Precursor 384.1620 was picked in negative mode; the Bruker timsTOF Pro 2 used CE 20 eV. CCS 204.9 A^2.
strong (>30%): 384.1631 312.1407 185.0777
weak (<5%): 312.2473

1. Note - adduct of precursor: [M-H]-
2. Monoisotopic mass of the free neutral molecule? 385.1689
3. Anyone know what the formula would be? C22H24FNO4
4. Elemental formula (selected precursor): C22H23FNO4-
5. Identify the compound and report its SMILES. Cc1ccc(-c2ccc(C(=O)N(CCC(=O)O)C3CCOCC3)c(F)c2)cc1
